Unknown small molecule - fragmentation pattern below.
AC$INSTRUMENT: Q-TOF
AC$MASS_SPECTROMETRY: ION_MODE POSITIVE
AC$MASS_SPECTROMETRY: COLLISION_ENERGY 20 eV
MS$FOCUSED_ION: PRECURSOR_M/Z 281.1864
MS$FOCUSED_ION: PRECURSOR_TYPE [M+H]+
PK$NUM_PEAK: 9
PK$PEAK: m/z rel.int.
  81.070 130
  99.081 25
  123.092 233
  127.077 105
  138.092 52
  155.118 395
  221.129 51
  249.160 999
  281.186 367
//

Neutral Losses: CH4O (methanol) to 249.160
Formula: C15H24N2O3
Smiles: c1(C2(CCOC)CCC2)noc(C2CCCOCC2)n1
